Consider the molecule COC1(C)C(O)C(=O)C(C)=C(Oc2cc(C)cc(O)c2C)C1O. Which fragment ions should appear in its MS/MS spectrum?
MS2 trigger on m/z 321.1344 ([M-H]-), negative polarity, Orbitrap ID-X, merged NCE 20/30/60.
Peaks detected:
	137.060 [100] C8H9O2-
	321.132 [98] C17H21O6-
	135.045 [34] C8H7O2-
	153.055 [28] C8H9O3-
	151.040 [26] C8H7O3-
	107.050 [23] C7H7O-
	123.045 [13] C7H7O2-
